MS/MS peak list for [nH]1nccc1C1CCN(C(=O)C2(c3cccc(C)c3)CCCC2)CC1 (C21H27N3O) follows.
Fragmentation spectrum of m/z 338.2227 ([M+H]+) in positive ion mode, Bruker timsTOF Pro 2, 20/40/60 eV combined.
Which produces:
DOMINANT, > 30 %: 159.1182 [C12H15+]; 105.0708 [C8H9+]. INTERMEDIATE, 5–30 %: 338.2233 [C21H28N3O+]; 152.1192 [C8H14N3+]. MINOR, ≤ 5 %: 79.0552 [C6H7+]; 103.0550 [C8H7+]; 77.0395 [C6H5+].
